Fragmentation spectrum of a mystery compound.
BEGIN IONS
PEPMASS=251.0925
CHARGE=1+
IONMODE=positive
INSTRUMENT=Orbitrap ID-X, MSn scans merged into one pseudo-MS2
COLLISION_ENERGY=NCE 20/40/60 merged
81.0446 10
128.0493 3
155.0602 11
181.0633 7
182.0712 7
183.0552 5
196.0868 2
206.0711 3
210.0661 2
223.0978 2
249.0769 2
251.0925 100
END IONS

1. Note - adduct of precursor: [M+H]+
2. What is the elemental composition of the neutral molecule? C14H10N4O
3. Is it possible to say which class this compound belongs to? Pyridines and derivatives / Bipyridines and oligopyridines
4. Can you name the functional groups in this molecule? nitrile; pyridine; imidazole
5. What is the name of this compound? Olprinone
6. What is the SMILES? Cc1[nH]c(=O)c(C#N)cc1-c1ccc2nccn2c1
